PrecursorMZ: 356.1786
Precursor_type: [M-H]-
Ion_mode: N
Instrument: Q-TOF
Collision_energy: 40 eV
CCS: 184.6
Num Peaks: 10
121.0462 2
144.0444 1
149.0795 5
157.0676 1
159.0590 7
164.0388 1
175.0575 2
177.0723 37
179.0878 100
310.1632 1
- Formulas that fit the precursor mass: C15H27F4N3S (-0.9 ppm), C20H24FN3O2 (+1.7 ppm), C15H22F3N7 (-8.4 ppm), C16H20FN9 (+9.3 ppm); 48 CHNOPSFCl formulas within 10 ppm
- Chemical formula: C20H24FN3O2
- Loss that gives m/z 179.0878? C9H11N3O
- From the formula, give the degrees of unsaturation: 10
- Which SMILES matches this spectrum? Cn1cc2c(n1)CCCC2NC(=O)C1(c2cccc(F)c2)CCOCC1
